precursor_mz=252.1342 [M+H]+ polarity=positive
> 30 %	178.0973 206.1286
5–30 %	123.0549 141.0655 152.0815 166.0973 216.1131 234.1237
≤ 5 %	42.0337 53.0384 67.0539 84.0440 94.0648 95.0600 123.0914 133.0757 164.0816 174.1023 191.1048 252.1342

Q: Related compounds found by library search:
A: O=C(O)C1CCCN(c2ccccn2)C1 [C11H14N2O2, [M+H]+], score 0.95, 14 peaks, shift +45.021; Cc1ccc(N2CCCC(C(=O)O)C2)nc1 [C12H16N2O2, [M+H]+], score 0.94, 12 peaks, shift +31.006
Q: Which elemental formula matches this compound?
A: C12H17N3O3
Q: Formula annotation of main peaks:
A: 234.1237 C12H16N3O2+; 216.1131 C12H14N3O+; 206.1286 C11H16N3O+; 178.0973 C9H12N3O+; 166.0973 C8H12N3O+; 152.0815 C7H10N3O+; 123.0549 C6H7N2O+; 67.0539 C5H7+
Q: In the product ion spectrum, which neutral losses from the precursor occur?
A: H2O (water) to 234.1237, H4O2 (two waters) to 216.1131, CH2O2 (formic acid (or H2O + CO)) to 206.1286
Q: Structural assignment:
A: COc1cc(C)nc(N2CCCC(C(=O)O)C2)n1
Q: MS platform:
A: Orbitrap ID-X
Q: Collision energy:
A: NCE 45%
